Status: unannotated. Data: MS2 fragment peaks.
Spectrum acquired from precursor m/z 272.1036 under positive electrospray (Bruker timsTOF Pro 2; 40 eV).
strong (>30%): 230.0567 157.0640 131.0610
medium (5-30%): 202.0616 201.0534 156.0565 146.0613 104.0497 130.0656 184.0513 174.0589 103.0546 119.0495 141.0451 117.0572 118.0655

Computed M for [M+H]+: 272.1036 - 1.0073 = 271.0963
The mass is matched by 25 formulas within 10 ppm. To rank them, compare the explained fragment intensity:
C14H13N3O3 +2.3 ppm, 91%
C8H14N7O2P +6.1 ppm, 71%
C12H15F2N3S +3.1 ppm, 70%
Most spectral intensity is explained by C14H13N3O3; it sits at +2.3 ppm with RDBE 10.
Peak-by-peak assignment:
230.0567 C11H8N3O3+, loss of propene (C3H6)
202.0616 C10H8N3O2+, loss of C4H6O
184.0513 C10H6N3O+, loss of C4H8O2
156.0565 C9H6N3+, loss of C5H8O3
141.0451 C9H5N2+, loss of C5H9NO3
Product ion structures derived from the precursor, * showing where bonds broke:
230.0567 *n1ncc2c(C(=O)O)cc(-c3ccco3)nc21
202.0616 *c1cc(C(=O)O)c2cnn(C(C)C)c2n1
184.0513 *c1cc(-c2ccco2)nc2c1cnn2*
156.0565 *c1cc(*)c2cnn(C(C)C)c2n1
Matched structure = 6-(furan-2-yl)-1-(propan-2-yl)-1H-pyrazolo[3,4-b]pyridine-4-carboxylic acid, C14H13N3O3, CC(C)n1ncc2c(C(=O)O)cc(-c3ccco3)nc21
